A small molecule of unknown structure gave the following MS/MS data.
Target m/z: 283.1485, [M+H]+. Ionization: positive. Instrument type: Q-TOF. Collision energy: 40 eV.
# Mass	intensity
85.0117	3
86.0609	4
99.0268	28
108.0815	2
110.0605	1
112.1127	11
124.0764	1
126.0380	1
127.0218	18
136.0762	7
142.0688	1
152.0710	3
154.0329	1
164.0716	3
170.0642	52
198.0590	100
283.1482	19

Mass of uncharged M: 282.1402. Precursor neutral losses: C5H11N (piperidine) to 198.0590. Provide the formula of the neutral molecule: C14H22N2O2S. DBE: 5. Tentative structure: O=C1CC2(CCSC2)C(=O)N1CCN1CCCCC1. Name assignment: 7-[2-(piperidin-1-yl)ethyl]-2-thia-7-azaspiro[4.4]nonane-6,8-dione.
